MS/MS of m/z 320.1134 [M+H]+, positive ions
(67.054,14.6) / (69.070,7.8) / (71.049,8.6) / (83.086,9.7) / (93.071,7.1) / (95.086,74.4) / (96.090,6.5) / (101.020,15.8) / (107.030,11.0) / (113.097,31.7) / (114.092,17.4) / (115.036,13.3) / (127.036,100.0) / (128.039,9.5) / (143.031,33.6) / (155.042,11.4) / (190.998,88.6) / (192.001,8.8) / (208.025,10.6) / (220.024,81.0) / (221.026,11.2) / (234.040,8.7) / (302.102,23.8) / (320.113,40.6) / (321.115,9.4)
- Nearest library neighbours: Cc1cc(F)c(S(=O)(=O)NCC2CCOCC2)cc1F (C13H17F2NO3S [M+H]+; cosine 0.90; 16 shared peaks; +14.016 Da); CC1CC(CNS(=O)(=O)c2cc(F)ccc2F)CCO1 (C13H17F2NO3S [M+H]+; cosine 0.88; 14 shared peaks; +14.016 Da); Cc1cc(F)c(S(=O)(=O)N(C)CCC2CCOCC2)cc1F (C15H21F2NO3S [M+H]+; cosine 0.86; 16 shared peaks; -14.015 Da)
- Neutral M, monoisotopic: 319.1054
- Formulas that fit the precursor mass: C12H13F4N5O (+1.6 ppm), C14H19F2NO3S (+2.4 ppm), C10H18F4N3O2P (-3.6 ppm), C10H19F2NO8 (-5.5 ppm); 53 CHNOPSFCl formulas within 10 ppm
- Assigned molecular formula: C14H19F2NO3S
- What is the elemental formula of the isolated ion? C14H20F2NO3S+
- Major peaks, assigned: 220.024 C8H8F2NO2S+, 190.998 C7H5F2O2S+, 127.036 C7H5F2+, 113.097 C7H13O+, 95.086 C7H11+
- Give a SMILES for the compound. Cc1cc(F)c(S(=O)(=O)NC(C)CC2CCOC2)cc1F
- Which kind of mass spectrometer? Bruker timsTOF Pro 2
- Collision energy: 20/40/60 eV combined
- Collision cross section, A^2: 163.7
